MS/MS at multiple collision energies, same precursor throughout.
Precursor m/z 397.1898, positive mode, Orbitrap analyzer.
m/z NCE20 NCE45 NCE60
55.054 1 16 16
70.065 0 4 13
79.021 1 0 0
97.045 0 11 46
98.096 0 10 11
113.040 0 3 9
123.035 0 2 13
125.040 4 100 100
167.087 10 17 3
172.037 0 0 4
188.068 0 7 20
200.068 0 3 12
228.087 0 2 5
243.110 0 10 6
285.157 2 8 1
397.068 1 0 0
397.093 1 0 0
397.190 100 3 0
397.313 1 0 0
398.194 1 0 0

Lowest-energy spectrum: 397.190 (C21H25F4N2O+) on top. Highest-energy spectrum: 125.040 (C7H6FO+) on top.
{"adduct": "[M+H]+", "fragments": "243.110 C12H14F3N2+, 200.068 C10H9F3N+, 188.068 C9H9F3N+, 167.087 C10H12FO+, 125.040 C7H6FO+, 98.096 C6H12N+, 97.045 C6H6F+, 70.065 C4H8N+", "formula": "C21H24F4N2O", "smiles": "Fc1ccc(OCCCCN2CCN(c3cccc(C(F)(F)F)c3)CC2)cc1", "name": "1-[4-(4-fluorophenoxy)butyl]-4-[3-(trifluoromethyl)phenyl]piperazine"}
